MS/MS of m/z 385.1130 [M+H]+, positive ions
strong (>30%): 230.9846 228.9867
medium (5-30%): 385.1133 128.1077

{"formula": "C17H25BrN2O3", "groups": "methoxy, secondary amine, tertiary amine, benzene ring, morpholine, aryl bromide", "smiles": "COc1cc(Br)c(CNCC2CN(C3CC3)CCO2)cc1OC", "instrument": "Bruker timsTOF Pro 2", "collision_energy": "20 eV", "ccs": "184.2"}
